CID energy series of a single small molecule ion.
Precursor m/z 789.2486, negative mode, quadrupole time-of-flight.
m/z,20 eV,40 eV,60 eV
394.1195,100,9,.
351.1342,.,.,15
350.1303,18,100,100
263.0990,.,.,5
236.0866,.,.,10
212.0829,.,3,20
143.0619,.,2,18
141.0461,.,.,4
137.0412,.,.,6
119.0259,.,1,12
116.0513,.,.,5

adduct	[2M-H]-
formula	C21H18FN3O4
smiles	O=C(O)c1cc(C(=O)N2CCOC(c3ccccc3F)C2)n(-c2ccccc2)n1
